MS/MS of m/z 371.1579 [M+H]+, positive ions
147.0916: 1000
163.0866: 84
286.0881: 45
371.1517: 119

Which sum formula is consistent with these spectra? C18H21F3N2O3. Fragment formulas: 163.0866 C9H11N2O+, 147.0916 C9H11N2+. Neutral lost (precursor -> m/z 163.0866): C9H11F3O2. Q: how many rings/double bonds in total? 8. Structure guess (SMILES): CCOC1(c2nc(-c3ccc(COCC(F)(F)F)cc3)no2)CCCC1. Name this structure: 5-(1-ethoxycyclopentyl)-3-{4-[(2,2,2-trifluoroethoxy)methyl]phenyl}-1,2,4-oxadiazole. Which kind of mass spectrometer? Bruker timsTOF Pro 2. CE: 40 eV. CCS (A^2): 204.5.
